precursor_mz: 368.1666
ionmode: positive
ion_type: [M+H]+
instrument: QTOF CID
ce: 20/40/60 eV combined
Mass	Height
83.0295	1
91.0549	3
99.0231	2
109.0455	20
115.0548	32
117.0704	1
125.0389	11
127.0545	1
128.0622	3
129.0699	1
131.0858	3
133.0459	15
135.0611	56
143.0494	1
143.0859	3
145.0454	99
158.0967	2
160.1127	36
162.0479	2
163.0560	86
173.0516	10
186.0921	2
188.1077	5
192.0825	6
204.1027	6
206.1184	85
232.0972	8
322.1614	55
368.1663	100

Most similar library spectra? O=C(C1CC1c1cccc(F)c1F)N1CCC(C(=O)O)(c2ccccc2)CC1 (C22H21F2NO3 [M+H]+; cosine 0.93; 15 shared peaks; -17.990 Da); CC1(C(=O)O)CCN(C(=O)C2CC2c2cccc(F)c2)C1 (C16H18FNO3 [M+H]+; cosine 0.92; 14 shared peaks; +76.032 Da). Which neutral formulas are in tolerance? C15H22FN7OS (+0.7 ppm), C14H29N3O4S2 (-1.7 ppm), C22H22FNO3 (+2.6 ppm), C9H24F3N7O3S (-5.5 ppm); 63 CHNOPSFCl formulas within 10 ppm. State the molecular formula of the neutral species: C22H22FNO3. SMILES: C(=O)(O)C1(c2ccccc2)CCN(C(=O)C2CC2c2ccc(F)cc2)CC1.
